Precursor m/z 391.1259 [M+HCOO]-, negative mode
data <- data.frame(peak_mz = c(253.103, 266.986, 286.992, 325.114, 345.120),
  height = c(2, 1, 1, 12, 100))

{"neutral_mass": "346.1275", "candidate_formulas": "C14H20F2N4O2S (+0.6 ppm), C13H27FO5S2 (-2.0 ppm), C13H25ClF2N2O2S (-4.7 ppm); 37 CHNOPSFCl formulas within 5 ppm", "formula": "C14H20F2N4O2S", "smiles": "CN=S(=O)(c1ccc(NC(=O)N2CCC(F)(F)C2)cc1)N(C)C", "instrument": "Orbitrap ID-X", "collision_energy": "NCE 20%"}
